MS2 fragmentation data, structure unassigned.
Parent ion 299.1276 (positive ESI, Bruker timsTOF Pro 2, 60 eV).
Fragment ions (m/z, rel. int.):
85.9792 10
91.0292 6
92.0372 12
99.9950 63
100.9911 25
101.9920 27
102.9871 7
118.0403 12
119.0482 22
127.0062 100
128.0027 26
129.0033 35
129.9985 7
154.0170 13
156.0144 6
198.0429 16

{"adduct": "[M+H]+", "formula": "C13H19ClN4O2", "name": "N-tert-butyl-5-chloro-2-(morpholin-4-yl)pyrimidine-4-carboxamide", "smiles": "CC(C)(C)NC(=O)c1nc(N2CCOCC2)ncc1Cl"}
